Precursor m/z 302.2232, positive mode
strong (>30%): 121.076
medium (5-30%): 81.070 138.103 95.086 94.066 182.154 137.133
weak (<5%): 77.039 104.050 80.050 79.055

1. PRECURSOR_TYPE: [M+H]+
2. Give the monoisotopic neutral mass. 301.2154
3. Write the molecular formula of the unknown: C18H27N3O
4. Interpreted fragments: 138.103 C7H12N3+; 121.076 C7H9N2+; 81.070 C6H9+
5. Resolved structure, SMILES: C(=O)(NC1CCc2[nH]ncc2C1)C1CCCC2CCCCC21
6. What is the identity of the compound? N-(4,5,6,7-tetrahydro-1H-indazol-5-yl)-decahydronaphthalene-1-carboxamide
7. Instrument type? Bruker timsTOF Pro 2
8. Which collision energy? 40 eV
9. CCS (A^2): 177.8
